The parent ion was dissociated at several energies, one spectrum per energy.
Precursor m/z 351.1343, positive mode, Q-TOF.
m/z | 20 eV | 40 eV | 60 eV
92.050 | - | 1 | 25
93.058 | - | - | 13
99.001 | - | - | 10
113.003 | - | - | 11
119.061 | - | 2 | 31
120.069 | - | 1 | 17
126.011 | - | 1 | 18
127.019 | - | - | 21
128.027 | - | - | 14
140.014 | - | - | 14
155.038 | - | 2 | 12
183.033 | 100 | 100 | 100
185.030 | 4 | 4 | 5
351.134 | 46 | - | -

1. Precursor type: [M+H]+
2. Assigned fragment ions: 183.033 C8H8ClN2O+; 155.038 C7H8ClN2+; 126.011 C6H5ClN+; 120.069 C7H8N2+; 119.061 C7H7N2+
3. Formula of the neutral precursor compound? C15H19ClN6O2
4. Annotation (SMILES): CN(C)c1ncc(C(=O)NCC2CCC(c3ncn[nH]3)O2)cc1Cl
